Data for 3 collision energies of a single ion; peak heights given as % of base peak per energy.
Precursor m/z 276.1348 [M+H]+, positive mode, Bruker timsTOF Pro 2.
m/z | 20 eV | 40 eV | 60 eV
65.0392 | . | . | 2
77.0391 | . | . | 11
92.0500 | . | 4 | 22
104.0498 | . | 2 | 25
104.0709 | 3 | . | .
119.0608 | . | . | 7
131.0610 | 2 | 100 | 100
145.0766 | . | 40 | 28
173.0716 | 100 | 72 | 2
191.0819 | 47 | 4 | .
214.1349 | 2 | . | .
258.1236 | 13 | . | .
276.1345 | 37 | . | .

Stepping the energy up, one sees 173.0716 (C10H9N2O+) lose its lead to 131.0610 (C8H7N2+).
- Product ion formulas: 258.1236 C14H16N3O2+, 173.0716 C10H9N2O+, 145.0766 C9H9N2+, 131.0610 C8H7N2+, 92.0500 C6H6N+, 77.0391 C6H5+
- Which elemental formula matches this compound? C14H17N3O3
- Deduced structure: C(=O)(CCc1nc2ccccc2[nH]1)N(C)C(C)C(=O)O
